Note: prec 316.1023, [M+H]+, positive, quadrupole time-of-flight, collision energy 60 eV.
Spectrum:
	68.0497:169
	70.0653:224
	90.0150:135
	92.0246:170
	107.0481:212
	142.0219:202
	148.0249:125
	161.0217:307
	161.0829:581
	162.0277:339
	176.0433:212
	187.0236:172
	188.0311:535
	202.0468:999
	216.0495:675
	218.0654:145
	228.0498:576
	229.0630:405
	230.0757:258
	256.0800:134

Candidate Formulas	C12H12F3N5O2 (+2.3 ppm), C14H21NO3S2 (-4.0 ppm), C11H22FNO4S2 (-7.6 ppm); 45 CHNOPSFCl formulas within 10 ppm
Formula	C12H12F3N5O2
Smiles	COC(=O)C1CCCN1c1cc(C(F)(F)F)nc2ncnn12
